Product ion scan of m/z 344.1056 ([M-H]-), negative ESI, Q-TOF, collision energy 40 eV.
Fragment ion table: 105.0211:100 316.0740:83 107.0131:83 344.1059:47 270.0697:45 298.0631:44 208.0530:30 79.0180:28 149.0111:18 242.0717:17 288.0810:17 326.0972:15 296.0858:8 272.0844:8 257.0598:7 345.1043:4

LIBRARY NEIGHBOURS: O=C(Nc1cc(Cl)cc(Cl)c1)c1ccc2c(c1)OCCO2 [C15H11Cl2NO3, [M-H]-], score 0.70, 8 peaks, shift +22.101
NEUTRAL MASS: 345.1132
CANDIDATE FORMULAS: C9H18ClF2N7O3 (+0.3 ppm), C19H20ClNO3 (-0.9 ppm), C11H24ClN3O5S (+1.0 ppm); 75 CHNOPSFCl formulas within 10 ppm
FORMULA: C19H20ClNO3
PRECURSOR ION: C19H19ClNO3-
NEUTRAL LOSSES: C2H4 (ethylene) to 316.0740
SMILES: c1cc(CC)c(NC(=O)c2ccc3c(c2)OCCO3)c(CC)c1Cl
